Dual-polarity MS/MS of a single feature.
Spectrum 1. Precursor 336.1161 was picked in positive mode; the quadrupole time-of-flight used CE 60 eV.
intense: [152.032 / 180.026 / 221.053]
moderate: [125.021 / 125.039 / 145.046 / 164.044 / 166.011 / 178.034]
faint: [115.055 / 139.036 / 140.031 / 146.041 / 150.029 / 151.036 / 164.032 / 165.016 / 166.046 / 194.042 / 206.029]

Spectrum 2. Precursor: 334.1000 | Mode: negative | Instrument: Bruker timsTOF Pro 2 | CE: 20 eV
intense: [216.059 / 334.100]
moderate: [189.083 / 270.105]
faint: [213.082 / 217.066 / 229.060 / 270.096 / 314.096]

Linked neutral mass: 335.1088 from 336.1161 as [M+H]+, 335.1073 from 334.1000 as [M-H]-
FORMULA	C16H15F2N3O3
FRAGMENTS	from the [M-H]- precursor, 270.105 C15H13FN3O-
SMILES	Cn1cc(C(=O)N2CCC(C(=O)O)C2)c(-c2ccc(F)cc2F)n1
NAME	1-[3-(2,4-difluorophenyl)-1-methyl-1H-pyrazole-4-carbonyl]pyrrolidine-3-carboxylic acid
